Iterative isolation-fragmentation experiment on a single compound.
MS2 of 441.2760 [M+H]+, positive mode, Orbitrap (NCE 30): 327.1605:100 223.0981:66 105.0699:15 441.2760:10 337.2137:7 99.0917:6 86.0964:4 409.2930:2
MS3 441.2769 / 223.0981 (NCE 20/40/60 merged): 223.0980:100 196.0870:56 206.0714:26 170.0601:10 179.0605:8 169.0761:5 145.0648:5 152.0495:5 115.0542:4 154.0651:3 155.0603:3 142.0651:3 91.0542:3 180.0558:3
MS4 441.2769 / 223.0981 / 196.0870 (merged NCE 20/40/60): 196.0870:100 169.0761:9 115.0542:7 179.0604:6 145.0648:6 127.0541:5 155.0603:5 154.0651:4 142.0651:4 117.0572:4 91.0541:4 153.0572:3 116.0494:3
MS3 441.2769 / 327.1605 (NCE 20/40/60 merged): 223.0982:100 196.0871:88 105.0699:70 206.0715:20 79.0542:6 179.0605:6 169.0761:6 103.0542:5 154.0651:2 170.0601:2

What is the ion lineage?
C27H33N6+, minus C14H22N2 gives C13H11N4+, minus CHN gives C12H10N3+
C27H33N6+, minus C6H14N2 gives C21H19N4+
formula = C27H32N6
smiles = CCN1CCN(Cc2ccc(-c3cc4c(NC(C)c5ccccc5)ncnc4[nH]3)cc2)CC1
